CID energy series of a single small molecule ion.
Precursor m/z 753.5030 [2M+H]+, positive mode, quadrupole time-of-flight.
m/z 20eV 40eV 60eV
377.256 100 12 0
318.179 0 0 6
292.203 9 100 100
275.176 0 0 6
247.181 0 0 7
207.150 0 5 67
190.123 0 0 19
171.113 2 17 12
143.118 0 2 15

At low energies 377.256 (C20H33N4O3+) dominates the spectrum; 292.203 (C16H26N3O2+) does so at high energies.
- Main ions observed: 377.256 C20H33N4O3+; 292.203 C16H26N3O2+; 207.150 C12H19N2O+; 190.123 C12H16NO+; 171.113 C8H15N2O2+; 143.118 C7H15N2O+
- Elemental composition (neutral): C20H32N4O3
- Predicted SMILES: CCCNC(=O)NC(C)(C)C(=O)NCc1ccc(C(=O)N(C)C(C)C)cc1
- Name: N-methyl-4-({2-methyl-2-[(propylcarbamoyl)amino]propanamido}methyl)-N-(propan-2-yl)benzamide
